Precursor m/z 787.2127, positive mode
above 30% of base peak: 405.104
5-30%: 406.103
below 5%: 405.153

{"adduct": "[2M+Na]+", "neutral_mass": "382.1133", "formula": "C16H22N4O3S2", "precursor_ion": "C32H44N8NaO6S4+", "instrument": "Bruker timsTOF Pro 2", "collision_energy": "20 eV", "ccs": "270.7"}
